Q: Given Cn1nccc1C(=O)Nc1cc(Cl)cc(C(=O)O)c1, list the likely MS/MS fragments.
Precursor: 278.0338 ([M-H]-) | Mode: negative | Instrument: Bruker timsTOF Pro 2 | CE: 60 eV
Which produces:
mz = [65.004,81.047,88.021,89.028,91.018,92.027,172.053,198.065]
i = [18,17,23,100,15,10,6,9]
Collision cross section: 160.4
